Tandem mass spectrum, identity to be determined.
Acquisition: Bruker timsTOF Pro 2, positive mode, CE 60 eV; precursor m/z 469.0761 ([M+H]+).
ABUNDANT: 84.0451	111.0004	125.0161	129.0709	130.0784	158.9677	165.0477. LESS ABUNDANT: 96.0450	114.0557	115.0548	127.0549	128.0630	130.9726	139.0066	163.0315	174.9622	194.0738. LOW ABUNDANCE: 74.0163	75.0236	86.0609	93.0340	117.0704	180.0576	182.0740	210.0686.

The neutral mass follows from [M+H]+ as 469.0761 - 1.0073 = 468.0688 Da.
The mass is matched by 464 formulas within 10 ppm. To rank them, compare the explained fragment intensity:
C15H11F3N10O3S 0.0 ppm, 100%
C23H15F2N2O5P +0.3 ppm, 100%
C11H16F4N6O8S +0.4 ppm, 100%
C17H17FN6O5S2 +0.5 ppm, 100%
C21H22Cl2N2O4S +2.3 ppm, 100%
Tie-break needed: C21H22Cl2N2O4S = C15H11F3N10O3S on fragment coverage. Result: C21H22Cl2N2O4S (+2.3 ppm, RDBE 11).
Product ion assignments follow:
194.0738 C11H13ClN+, loss of C10H10ClNO4S
158.9677 C6H4ClOS+, loss of C15H19ClN2O3
130.0784 C10H10+, loss of C11H13Cl2N2O4S
129.0709 C10H9+, loss of C11H14Cl2N2O4S
84.0451 C4H6NO+, loss of C17H17Cl2NO3S
With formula C21H22Cl2N2O4S, the structure that explains the spectrum is c1(CC2CN(C(=O)C3CN(S(=O)(=O)c4ccccc4Cl)CCO3)C2)ccc(Cl)cc1.
